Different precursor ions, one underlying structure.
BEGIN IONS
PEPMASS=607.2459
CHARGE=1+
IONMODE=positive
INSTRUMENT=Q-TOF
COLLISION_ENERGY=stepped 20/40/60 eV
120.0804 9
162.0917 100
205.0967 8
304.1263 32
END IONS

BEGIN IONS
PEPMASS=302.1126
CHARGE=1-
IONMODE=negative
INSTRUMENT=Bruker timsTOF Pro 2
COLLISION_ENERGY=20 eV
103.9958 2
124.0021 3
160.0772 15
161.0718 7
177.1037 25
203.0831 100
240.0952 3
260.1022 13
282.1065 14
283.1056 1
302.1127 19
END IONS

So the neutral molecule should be 303.1193 from 607.2459 as [2M+H]+, 303.1199 from 302.1126 as [M-H]-.
FORMULA	C13H16F3N3O2
FRAGMENTS	from the [M-H]- precursor, 282.1065 C13H14F2N3O2-, 260.1022 C11H13F3N3O-, 203.0831 C11H11N2O2-, 177.1037 C10H13N2O-, 160.0772 C10H10NO-
NAME	N-[3-(1-{[(2,2,2-trifluoroethyl)carbamoyl]amino}ethyl)phenyl]acetamide
SMILES	CC(=O)Nc1cccc(C(C)NC(=O)NCC(F)(F)F)c1
